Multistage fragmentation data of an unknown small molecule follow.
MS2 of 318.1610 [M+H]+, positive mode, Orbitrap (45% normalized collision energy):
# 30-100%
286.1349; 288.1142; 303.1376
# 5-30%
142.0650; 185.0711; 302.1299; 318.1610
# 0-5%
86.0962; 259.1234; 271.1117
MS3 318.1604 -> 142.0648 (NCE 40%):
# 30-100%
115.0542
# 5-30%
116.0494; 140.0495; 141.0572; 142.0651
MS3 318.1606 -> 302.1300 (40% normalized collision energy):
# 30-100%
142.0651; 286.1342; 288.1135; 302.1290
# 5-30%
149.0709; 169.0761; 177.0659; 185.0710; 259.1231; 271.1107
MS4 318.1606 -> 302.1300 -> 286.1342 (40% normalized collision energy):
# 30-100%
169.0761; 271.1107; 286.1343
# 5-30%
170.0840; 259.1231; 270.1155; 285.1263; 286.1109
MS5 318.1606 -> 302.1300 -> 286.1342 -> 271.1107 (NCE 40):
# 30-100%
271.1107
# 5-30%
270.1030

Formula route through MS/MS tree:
C20H20N3O+ -(CH4)-> C19H16N3O+ -(O)-> C19H16N3+ -(CH3)-> C18H13N3+
1. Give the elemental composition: C20H19N3O
2. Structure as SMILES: c1ccc2c(c1)=NC(=c1cc(OC)c(=Cc3[nH]c(C)cc3C)[nH]1)C=2
3. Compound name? Obatoclax
